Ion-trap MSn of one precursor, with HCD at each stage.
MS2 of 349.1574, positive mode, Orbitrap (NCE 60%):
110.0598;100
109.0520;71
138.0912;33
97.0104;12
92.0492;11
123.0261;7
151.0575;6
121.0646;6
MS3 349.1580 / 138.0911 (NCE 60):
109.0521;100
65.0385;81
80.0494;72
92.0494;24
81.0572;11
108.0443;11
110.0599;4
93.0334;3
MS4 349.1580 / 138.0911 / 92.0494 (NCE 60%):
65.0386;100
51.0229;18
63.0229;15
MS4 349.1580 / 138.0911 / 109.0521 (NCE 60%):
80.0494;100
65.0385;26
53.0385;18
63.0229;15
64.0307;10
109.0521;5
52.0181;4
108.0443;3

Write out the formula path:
C18H25N2O3S+, minus C10H13NO2S gives C8H12NO+, minus C2H6O gives C6H6N+
C18H25N2O3S+, minus C10H13NO2S gives C8H12NO+, minus C2H5 gives C6H7NO+
Adduct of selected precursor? [M+H]+. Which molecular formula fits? C18H24N2O3S. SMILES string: CCOc1ccccc1NC(=O)NCCC(CCO)c1cccs1.
